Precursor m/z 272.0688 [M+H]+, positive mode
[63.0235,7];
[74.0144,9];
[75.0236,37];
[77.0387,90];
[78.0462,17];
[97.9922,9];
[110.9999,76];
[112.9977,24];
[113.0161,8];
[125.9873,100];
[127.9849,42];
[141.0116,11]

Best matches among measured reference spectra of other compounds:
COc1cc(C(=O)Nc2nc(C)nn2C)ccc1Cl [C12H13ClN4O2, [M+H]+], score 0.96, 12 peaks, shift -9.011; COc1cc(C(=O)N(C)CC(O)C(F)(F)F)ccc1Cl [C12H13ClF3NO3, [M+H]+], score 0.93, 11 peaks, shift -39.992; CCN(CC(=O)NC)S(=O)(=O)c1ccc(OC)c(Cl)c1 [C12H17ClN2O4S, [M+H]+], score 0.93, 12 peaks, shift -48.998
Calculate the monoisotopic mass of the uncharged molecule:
271.0611
Candidate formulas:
C12H14ClNO4 (+1.4 ppm), C13H9F4NO (-1.9 ppm), C11H14NO5P (+2.1 ppm), C8H15F2N3OS2 (-3.5 ppm), C13H9N3O4 (+8.2 ppm); 30 CHNOPSFCl formulas within 10 ppm
Molecular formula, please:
C12H14ClNO4
Give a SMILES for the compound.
CCN(CC(=O)O)C(=O)c1ccc(Cl)c(OC)c1
Instrument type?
Bruker timsTOF Pro 2
Energy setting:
60 eV
Collision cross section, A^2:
159.1
